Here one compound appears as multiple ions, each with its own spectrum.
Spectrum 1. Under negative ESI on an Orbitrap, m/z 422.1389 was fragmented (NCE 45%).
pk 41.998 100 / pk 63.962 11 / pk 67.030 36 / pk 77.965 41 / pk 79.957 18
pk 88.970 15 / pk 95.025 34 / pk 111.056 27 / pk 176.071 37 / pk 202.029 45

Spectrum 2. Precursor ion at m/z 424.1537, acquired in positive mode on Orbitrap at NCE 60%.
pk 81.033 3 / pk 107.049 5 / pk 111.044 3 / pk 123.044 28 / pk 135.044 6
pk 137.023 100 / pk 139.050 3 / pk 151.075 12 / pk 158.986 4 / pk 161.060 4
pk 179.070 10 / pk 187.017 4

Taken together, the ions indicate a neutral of 423.1462 from 422.1389 as [M-H]-; 423.1464 from 424.1537 as [M+H]+.
Suggest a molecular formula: C19H25N3O6S. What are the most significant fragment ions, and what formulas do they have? from the [M+H]+ precursor, 187.017 C6H7N2O3S+, 179.070 C10H11O3+, 161.060 C10H9O2+, 158.986 C4H3N2O3S+, 151.075 C9H11O2+. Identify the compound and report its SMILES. CCCOc1ccc(C(=O)NS(=O)(=O)c2cnn3c2OCCC3)c(OCCC)c1.
